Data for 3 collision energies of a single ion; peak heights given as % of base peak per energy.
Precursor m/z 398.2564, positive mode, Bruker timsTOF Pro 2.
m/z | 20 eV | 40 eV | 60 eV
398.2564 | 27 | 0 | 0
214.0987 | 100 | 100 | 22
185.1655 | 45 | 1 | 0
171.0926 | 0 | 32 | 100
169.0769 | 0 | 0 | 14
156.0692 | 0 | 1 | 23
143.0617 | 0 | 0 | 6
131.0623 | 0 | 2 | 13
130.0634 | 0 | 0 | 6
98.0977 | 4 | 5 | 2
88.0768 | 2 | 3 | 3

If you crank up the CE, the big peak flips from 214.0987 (C12H12N3O+) to 171.0926 (C11H11N2+).
Q: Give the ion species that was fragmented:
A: [M+H]+
Q: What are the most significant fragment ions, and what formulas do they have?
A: 214.0987 C12H12N3O+; 185.1655 C10H21N2O+; 171.0926 C11H11N2+; 169.0769 C11H9N2+; 156.0692 C10H8N2+; 131.0623 C8H7N2+
Q: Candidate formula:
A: C22H31N5O2
Q: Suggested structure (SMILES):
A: CC1(N2CCOCC2)CCN(C(=O)NCc2nc3ccccc3n2C2CC2)CC1
